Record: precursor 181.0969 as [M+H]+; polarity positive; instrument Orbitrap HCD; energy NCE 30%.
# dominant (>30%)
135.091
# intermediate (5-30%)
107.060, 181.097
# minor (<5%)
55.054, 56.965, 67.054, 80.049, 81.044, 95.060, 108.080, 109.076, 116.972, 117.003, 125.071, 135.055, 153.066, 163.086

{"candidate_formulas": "C9H12N2O2 (-1.4 ppm), C4H13ClN6 (+3.3 ppm)", "formula": "C9H12N2O2", "precursor_ion": "C9H13N2O2+", "rdbe": "5", "smiles": "C1Cc2nn(C)cc2C(C(=O)O)C1"}
